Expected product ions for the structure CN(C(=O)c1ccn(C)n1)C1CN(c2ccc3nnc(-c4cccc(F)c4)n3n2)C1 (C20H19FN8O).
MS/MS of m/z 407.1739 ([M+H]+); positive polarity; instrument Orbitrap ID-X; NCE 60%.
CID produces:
54.034:5[C3H4N+] 66.034:15[C4H4N+] 92.049:6 93.045:10[C5H5N2+] 95.060:10[C5H7N2+] 96.068:6 109.040:100[C5H5N2O+] 119.060:8 122.040:8 122.071:42[C6H8N3+] 125.071:38 127.050:27 137.051:10 164.082:12[C8H10N3O+] 215.073:27[C11H8FN4+] 242.084:71[C12H9FN5+]
